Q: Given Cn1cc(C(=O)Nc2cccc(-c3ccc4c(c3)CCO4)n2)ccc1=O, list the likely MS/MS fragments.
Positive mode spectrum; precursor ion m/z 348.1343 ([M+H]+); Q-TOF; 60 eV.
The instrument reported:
{"mz_values": [213.1031, 196.0761, 167.0735, 141.0702, 136.0397, 108.0449, 95.0132, 80.0500],
 "intensity_values": [9, 16, 14, 10, 100, 32, 42, 8]}
